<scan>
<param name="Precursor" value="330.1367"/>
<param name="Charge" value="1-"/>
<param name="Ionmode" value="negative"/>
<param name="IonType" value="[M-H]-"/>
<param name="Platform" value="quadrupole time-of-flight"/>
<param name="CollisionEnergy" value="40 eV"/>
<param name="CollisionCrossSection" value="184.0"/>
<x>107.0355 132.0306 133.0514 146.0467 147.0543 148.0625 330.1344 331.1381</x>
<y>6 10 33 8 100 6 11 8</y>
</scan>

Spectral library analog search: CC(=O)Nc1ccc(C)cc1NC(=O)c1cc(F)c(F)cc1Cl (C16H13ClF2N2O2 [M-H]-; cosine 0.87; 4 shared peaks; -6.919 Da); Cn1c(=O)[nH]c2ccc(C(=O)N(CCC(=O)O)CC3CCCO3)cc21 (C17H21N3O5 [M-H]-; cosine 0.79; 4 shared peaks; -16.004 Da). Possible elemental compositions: C9H26N5O4PS (-1.0 ppm), C19H17N5O (+2.0 ppm), C11H24F2N3O4P (-9.9 ppm); 43 CHNOPSFCl formulas within 10 ppm. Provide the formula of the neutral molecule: C19H17N5O. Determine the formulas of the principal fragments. 148.0625 C6H6N5-; 146.0467 C6H4N5-; 133.0514 C6H5N4-; 132.0306 C5H2N5-. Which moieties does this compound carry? benzene ring; pyrimidine. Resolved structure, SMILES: Cc1cc(NCc2cccc(Oc3ccccc3)c2)n2ncnc2n1.
